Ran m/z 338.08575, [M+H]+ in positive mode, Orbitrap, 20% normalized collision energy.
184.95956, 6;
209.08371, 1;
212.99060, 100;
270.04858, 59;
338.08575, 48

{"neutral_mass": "337.0790", "formula": "C15H20BrN3O", "fragments": "270.04858 C12H17BrNO+; 212.99060 C9H10BrO+; 184.95956 C7H6BrO+", "groups": "secondary amine; benzene ring; imidazole; aryl bromide", "name": "N-(3-bromo-4-ethoxybenzyl)-3-(1H-imidazol-1-yl)propan-1-amine", "smiles": "CCOc1ccc(CNCCCn2ccnc2)cc1Br"}
